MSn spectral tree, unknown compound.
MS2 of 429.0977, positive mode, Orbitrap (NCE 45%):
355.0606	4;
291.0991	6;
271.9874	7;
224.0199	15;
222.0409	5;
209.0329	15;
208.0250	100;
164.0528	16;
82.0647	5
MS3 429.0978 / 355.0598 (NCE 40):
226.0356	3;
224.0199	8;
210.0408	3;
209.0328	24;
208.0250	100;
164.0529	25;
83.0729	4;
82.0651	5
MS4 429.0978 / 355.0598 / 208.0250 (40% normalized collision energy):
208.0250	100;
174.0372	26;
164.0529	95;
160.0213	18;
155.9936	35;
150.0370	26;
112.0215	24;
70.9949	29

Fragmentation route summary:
C18H25N2O4S3+, minus C3H6O2 gives C15H19N2O2S3+, minus C5H9NO2S gives C10H10NS2+
ADDUCT	[M+H]+
FORMULA	C18H24N2O4S3
CLASS	Piperidines / Piperidinecarboxylic acids and derivatives
NAME	ETHYL 1-{[5-(4,5-DIMETHYL-1,3-THIAZOL-2-YL)-2-METHYLTHIOPHEN-3-YL]SULFONYL}PIPERIDINE-3-CARBOXYLATE
SMILES	C(C)OC(=O)C1CCCN(S(=O)(=O)c2cc(-c3nc(C)c(C)s3)sc2C)C1
